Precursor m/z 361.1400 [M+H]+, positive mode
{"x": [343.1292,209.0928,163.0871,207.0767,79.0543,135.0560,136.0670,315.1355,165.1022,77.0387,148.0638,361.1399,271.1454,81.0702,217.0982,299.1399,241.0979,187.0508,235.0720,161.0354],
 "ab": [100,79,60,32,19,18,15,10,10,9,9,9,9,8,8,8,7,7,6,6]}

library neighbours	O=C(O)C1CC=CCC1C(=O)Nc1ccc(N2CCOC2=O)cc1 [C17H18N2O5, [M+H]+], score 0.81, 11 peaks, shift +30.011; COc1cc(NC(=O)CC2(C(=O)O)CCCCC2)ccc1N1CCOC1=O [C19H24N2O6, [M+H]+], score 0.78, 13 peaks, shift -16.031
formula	C18H20N2O6
fragments	343.1292 C18H19N2O5+, 209.0928 C10H13N2O3+, 163.0871 C9H11N2O+
neutral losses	H2O (water) to 343.1292
diagnostic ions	77.0387 = phenyl
rdbe	10
smiles	COc1cc(NC(=O)C2CC=CCC2C(=O)O)ccc1N1CCOC1=O
instrument	Bruker timsTOF Pro 2
collision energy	stepped 20/40/60 eV
ccs	189.5
